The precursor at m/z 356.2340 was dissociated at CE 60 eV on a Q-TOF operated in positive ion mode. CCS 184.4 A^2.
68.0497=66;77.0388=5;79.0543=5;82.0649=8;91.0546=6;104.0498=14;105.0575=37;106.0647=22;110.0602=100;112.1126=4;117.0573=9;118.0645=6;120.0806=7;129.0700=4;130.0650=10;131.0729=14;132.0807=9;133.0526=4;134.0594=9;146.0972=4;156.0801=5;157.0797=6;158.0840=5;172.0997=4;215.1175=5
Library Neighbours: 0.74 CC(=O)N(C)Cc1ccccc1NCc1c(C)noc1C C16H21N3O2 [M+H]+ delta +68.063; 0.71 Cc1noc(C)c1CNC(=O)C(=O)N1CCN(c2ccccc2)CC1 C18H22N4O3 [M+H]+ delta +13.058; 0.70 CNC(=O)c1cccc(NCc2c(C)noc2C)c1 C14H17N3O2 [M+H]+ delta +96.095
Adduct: [M+H]+
Formula: C21H29N3O2
Fragments: 134.0594 C8H8NO+, 131.0729 C9H9N+, 130.0650 C9H8N+, 110.0602 C6H8NO+, 106.0647 C7H8N+, 105.0575 C7H7N+, 104.0498 C7H6N+, 68.0497 C4H6N+
Groups: amide; aniline nitrogen; benzene ring; piperidine
Smiles: Cc1ccc(C(=O)N2CC(C)CC(C)C2)cc1NCc1c(C)noc1C
